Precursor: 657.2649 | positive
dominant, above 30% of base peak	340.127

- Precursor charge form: [2M+Na]+
- Proposed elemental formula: C16H19N3O4
- Proposed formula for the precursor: C32H38N6NaO8+
- Peak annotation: 340.127 C16H19N3NaO4+
- Which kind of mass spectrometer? Bruker timsTOF Pro 2
- Which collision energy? 20 eV
- CCS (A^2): 258.3
